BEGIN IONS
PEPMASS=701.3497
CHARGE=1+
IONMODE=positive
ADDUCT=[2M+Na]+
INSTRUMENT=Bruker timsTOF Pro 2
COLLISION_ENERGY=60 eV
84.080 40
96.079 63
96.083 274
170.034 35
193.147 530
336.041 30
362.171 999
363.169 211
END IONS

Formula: C17H21N7O
Smiles: Cc1nc(C)n(CC2CCCN2Cc2nc(-c3ccccn3)no2)n1
